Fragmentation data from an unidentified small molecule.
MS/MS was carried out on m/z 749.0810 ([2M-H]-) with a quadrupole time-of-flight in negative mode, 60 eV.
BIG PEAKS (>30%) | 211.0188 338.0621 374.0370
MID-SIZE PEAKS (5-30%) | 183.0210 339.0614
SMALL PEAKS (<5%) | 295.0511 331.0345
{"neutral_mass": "375.0444", "fragments": "374.0370 C17H13ClN3O3S-", "formula": "C17H14ClN3O3S", "rdbe": "12", "groups": "amide; sulfonamide; benzene ring; pyridine; aryl chloride", "smiles": "NS(=O)(=O)c1cccc(CNC(=O)c2cc(Cl)c3ccccc3n2)c1", "name": "4-chloro-N-[(3-sulfamoylphenyl)methyl]quinoline-2-carboxamide"}
